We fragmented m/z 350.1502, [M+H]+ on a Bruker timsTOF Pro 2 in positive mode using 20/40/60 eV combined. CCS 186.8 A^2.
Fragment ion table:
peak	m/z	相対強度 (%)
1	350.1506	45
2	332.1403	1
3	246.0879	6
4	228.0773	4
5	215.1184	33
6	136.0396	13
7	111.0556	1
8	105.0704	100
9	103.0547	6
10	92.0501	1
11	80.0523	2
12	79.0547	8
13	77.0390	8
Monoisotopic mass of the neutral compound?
349.1426
Deduce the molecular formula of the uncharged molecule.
C20H19N3O3
Structure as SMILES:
Cc1ccc(Cn2cccc(NC(=O)c3c[nH]c(C)cc3=O)c2=O)cc1
